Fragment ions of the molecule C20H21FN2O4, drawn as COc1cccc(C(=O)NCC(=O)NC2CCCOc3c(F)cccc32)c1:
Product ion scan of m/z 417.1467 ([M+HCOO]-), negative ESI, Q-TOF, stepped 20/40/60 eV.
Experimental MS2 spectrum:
111.025 Th / 7 C6H4FO-; 111.029 Th / 3; 131.037 Th / 5; 138.038 Th / 4; 148.038 Th / 2; 163.055 Th / 9; 164.071 Th / 12 C9H10NO2-; 164.076 Th / 3 C9H9FN2-; 164.081 Th / 4; 190.048 Th / 3; 207.079 Th / 42; 371.142 Th / 100 C20H20FN2O4-
